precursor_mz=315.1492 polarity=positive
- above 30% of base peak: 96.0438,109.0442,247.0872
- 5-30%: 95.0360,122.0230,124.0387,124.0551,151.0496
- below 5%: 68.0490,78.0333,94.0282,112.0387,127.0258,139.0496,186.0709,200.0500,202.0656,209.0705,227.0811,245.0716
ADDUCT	[M+H]+
NEUTRAL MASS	314.1431
CANDIDATE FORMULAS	C14H28Cl2O3 (+1.2 ppm), C18H19FN2O2 (-3.6 ppm), C16H18F4N2 (+4.2 ppm), C10H21ClF2N6O (-4.5 ppm); 21 CHNOPSFCl formulas within 5 ppm
FORMULA	C18H19FN2O2
FRAGMENTS	247.0872 C13H12FN2O2+; 151.0496 C7H7N2O2+; 124.0551 C7H7FN+; 109.0442 C7H6F+; 96.0438 C5H6NO+
DIAGNOSTIC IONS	109.0442 = fluorobenzyl
SMILES	c1(C(=O)NCc2ccc(F)cc2)ccnc(OC2CCCC2)c1
INSTRUMENT	Orbitrap ID-X
COLLISION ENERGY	NCE 60
